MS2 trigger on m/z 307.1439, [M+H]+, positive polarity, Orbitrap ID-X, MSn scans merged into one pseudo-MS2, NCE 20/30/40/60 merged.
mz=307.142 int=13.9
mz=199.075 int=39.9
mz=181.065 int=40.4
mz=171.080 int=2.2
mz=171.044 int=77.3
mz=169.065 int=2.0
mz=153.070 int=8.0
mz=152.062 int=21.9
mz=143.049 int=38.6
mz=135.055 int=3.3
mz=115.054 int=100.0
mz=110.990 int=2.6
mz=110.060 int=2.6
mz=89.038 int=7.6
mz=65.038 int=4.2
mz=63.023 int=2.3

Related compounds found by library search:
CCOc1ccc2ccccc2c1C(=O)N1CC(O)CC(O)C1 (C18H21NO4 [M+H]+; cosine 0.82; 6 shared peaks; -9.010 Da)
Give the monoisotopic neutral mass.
306.1368
What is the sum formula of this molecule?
C19H18N2O2
Composition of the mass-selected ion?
C19H19N2O2+
Top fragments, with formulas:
181.065 C13H9O+, 171.044 C11H7O2+, 115.054 C9H7+
Proposed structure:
C(=O)(Nc1cc(C)ccn1)c1c(OCC)ccc2ccccc12
